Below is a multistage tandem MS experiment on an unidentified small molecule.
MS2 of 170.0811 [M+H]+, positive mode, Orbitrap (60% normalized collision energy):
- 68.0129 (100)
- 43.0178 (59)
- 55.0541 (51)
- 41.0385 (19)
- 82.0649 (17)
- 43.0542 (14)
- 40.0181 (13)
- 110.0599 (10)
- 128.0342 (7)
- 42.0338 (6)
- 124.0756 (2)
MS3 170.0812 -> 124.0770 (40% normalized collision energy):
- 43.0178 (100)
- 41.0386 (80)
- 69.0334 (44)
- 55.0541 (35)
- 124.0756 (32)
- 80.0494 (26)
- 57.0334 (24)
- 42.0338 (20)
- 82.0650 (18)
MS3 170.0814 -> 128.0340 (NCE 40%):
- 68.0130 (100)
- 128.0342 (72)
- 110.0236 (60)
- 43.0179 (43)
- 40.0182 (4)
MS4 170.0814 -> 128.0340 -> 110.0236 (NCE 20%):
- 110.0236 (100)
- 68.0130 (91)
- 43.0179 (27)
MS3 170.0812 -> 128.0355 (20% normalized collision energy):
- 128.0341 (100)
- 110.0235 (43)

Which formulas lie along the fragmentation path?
C8H12NO3+ -(C3H6)-> C5H6NO3+ -(H2O)-> C5H4NO2+
Which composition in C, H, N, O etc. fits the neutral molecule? C8H11NO3
In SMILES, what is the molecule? Cc1oc(C(C)C)nc1C(=O)O
